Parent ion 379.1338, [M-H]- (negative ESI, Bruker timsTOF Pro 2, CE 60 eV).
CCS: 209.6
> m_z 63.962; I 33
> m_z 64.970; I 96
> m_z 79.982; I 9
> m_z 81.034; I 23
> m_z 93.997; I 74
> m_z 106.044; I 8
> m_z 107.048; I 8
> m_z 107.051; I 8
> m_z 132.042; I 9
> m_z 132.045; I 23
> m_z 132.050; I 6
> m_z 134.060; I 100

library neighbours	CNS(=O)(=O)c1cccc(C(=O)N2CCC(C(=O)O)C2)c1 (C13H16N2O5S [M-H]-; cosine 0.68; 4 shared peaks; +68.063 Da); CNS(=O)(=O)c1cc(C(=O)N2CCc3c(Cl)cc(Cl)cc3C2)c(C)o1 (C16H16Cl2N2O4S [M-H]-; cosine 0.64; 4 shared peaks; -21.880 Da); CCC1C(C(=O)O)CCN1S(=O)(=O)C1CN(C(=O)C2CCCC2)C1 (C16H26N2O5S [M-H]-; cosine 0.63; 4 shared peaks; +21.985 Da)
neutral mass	380.1406
formula	C18H24N2O5S
smiles	CCCOc1ccc(CNC(=O)c2cc(S(=O)(=O)NC)oc2C)c(C)c1
